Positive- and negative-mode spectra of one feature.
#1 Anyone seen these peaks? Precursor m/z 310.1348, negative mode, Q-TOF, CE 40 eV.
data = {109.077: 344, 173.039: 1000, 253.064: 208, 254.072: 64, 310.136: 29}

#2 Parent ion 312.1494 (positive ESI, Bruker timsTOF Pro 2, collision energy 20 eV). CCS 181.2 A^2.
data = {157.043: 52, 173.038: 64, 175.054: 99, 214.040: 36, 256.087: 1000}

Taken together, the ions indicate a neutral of 311.1421 from 310.1348 as [M-H]-; 311.1421 from 312.1494 as [M+H]+.
Question: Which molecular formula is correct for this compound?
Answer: C13H21N5O2S
Question: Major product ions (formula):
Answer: from the [M-H]- precursor, 254.072 C9H12N5O2S-; 253.064 C9H11N5O2S-; 173.039 C6H9N2O2S-; 109.077 C6H9N2-
Question: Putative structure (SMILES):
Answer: n1cc(NS(=O)(=O)c2cnn(C(C)C)c2)cn1C(C)(C)C
